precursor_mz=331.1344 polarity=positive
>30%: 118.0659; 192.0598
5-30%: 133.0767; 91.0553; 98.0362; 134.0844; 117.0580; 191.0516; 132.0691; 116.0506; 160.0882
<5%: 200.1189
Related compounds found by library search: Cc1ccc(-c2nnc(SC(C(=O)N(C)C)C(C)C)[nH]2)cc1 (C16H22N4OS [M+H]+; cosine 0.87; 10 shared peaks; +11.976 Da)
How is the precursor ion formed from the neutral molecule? [M+H]+
Empirical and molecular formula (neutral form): C15H18N6OS
Main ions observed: 200.1189 C12H14N3+; 192.0598 C9H10N3S+; 160.0882 C9H10N3+; 98.0362 C3H4N3O+; 91.0553 C7H7+
Degrees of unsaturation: 10
functional_groups: thioether; benzene ring
Predicted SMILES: n1nc(-c2cccc(C)c2)n(CCC)c1SCc1nc(=O)[nH][nH]1
Instrument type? Bruker timsTOF Pro 2
CE: 60 eV
CCS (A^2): 181.4
